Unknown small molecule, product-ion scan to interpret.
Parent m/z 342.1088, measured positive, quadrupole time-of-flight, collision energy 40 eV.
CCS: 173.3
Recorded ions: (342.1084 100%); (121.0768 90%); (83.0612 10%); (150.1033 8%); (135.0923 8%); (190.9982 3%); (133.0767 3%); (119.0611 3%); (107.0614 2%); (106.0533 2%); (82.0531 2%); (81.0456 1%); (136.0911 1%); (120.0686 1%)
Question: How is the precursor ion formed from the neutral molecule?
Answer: [M+H]+
Question: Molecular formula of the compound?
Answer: C15H17F2N3O2S
Question: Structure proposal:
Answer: Cc1cc(S(=O)(=O)NCC2CCn3ccnc3C2)c(F)cc1F
